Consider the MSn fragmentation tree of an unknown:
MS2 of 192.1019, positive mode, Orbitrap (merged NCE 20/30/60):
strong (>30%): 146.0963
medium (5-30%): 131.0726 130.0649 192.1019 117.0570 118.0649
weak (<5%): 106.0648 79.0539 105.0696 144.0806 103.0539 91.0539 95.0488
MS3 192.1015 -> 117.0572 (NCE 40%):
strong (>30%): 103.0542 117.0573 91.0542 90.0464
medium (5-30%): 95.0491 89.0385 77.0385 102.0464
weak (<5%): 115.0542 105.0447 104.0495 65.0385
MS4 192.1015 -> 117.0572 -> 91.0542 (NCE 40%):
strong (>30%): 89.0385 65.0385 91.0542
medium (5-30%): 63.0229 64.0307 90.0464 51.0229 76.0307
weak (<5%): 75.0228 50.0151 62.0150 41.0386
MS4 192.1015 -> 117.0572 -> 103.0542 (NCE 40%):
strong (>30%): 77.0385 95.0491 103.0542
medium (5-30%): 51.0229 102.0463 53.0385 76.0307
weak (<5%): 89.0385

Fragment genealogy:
C11H14NO2+ -(C3H7O2)-> C8H7N+ -(CN)-> C7H7+
C11H14NO2+ -(C3H7O2)-> C8H7N+ -(N)-> C8H7+
Question: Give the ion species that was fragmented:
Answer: [M+H]+
Question: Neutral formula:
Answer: C11H13NO2
Question: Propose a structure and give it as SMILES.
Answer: c12ccccc1NC(C)CC2C(=O)O
